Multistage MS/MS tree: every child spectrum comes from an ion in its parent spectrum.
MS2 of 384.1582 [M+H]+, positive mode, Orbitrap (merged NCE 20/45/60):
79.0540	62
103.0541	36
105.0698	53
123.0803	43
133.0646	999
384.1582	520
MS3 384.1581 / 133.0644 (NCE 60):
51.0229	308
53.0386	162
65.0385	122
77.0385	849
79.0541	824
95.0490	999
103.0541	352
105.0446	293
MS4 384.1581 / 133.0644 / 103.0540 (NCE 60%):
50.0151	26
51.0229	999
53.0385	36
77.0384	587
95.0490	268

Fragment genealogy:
C20H23ClN5O+, minus C11H14ClN5 gives C9H9O+, minus CH2O gives C8H7+
Q: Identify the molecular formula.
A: C20H22ClN5O
Q: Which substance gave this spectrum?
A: 1-{6-CHLORO-[1,2,4]TRIAZOLO[4,3-A]PYRIDIN-3-YL}-4-(4-ETHYLBENZOYL)-1,4-DIAZEPANE
Q: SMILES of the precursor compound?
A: c12ccc(Cl)cn1c(N1CCCN(C(=O)c3ccc(CC)cc3)CC1)nn2
